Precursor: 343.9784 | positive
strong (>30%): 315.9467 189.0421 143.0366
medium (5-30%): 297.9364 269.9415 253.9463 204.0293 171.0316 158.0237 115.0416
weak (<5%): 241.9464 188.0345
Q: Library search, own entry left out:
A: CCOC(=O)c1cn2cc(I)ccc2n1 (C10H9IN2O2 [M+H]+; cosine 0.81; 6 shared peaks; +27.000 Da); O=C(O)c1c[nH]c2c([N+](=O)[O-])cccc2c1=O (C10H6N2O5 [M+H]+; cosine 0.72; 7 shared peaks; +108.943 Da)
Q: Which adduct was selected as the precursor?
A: [M+H]+
Q: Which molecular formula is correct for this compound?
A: C12H10INO3
Q: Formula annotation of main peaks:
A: 315.9467 C10H7INO3+; 297.9364 C10H5INO2+; 269.9415 C9H5INO+; 253.9463 C9H5IN+; 189.0421 C10H7NO3+; 171.0316 C10H5NO2+; 158.0237 C9H4NO2+; 143.0366 C9H5NO+
Q: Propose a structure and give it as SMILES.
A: CCOC(=O)c1c[nH]c2c(I)cccc2c1=O
Q: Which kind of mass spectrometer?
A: Orbitrap ID-X
Q: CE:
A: NCE 60
